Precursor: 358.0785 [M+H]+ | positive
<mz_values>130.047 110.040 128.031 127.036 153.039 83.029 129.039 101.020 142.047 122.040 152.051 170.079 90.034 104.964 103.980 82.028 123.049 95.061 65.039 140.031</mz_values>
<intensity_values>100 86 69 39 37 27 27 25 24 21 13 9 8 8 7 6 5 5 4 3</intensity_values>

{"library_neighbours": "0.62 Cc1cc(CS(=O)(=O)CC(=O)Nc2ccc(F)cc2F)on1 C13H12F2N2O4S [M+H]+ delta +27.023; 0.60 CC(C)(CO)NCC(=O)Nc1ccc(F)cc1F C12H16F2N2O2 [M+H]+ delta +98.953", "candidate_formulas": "C13H13F2N5O3S (+1.4 ppm), C8H14ClF2N9OS (+3.8 ppm), C15H20ClN3OS2 (-6.7 ppm), C11H21FN3O3PS2 (-9.5 ppm); 119 CHNOPSFCl formulas within 10 ppm", "formula": "C13H13F2N5O3S", "precursor_ion": "C13H14F2N5O3S+", "fragments": "142.047 C7H6F2N+, 130.047 C6H6F2N+, 128.031 C6H4F2N+, 122.040 C7H5FN+, 110.040 C6H5FN+", "groups": "amide; sulfone; benzene ring; aryl fluoride", "name": "2-[(1-cyclopropyl-1H-1,2,3,4-tetrazol-5-yl)methanesulfonyl]-N-(2,4-difluorophenyl)acetamide", "smiles": "O=C(CS(=O)(=O)Cc1nnnn1C1CC1)Nc1ccc(F)cc1F", "instrument": "Bruker timsTOF Pro 2", "collision_energy": "60 eV", "ccs": "173.9"}
